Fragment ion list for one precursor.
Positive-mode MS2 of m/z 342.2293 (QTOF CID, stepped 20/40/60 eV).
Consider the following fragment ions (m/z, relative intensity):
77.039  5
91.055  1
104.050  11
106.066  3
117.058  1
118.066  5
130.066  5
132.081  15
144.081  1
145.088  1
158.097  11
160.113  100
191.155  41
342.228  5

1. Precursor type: [M+H]+
2. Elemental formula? C19H27N5O
3. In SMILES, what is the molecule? CC(C)n1cc(NC(=O)N(C)C2CCCN(c3ccccc3)C2)cn1
4. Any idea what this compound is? 1-methyl-1-(1-phenylpiperidin-3-yl)-3-[1-(propan-2-yl)-1H-pyrazol-4-yl]urea
